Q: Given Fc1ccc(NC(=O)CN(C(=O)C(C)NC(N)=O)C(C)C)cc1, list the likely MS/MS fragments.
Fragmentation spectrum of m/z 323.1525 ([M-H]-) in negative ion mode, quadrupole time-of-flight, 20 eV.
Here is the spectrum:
110.0414;6 [C6H5FN-] 143.1190;4 [C7H15N2O-] 169.0987;26 [C8H13N2O2-] 209.1090;35 [C14H13N2-] 212.1032;5 [C9H14N3O3-] 280.1472;100 [C14H19FN3O2-]
